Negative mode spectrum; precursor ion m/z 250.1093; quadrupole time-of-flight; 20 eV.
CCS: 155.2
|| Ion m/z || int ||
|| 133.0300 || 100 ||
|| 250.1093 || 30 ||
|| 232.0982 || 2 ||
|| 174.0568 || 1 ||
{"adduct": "[M-H]-", "candidate_formulas": "C13H17NO4 (+3.3 ppm), C11H22FNS2 (-4.8 ppm), C13H18ClN3 (-9.4 ppm); 10 CHNOPSFCl formulas within 10 ppm", "formula": "C13H17NO4", "fragments": "133.0300 C8H5O2-", "smiles": "COC1CN(C(=O)Cc2ccccc2O)CC1O"}
